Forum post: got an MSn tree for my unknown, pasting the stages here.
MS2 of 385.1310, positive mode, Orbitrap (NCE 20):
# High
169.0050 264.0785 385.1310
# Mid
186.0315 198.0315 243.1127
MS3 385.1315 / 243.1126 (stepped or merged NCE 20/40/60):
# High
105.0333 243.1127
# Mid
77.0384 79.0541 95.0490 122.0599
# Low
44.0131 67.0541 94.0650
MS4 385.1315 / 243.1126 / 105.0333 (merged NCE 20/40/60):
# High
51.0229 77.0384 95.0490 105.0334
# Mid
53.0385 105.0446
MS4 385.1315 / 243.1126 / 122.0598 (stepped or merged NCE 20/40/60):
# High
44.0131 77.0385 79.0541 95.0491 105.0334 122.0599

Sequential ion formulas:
C21H22ClN2O3+, minus C7H7ClO gives C14H15N2O2+, minus C7H10N2O gives C7H5O+
C21H22ClN2O3+, minus C7H7ClO gives C14H15N2O2+, minus C7H7NO gives C7H8NO+
{"adduct": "[M+H]+", "formula": "C21H21ClN2O3", "smiles": "C12CC(NC(=O)c3ccccc3)C(C1)N(C(=O)c1ccc(Cl)cc1OC)C2"}
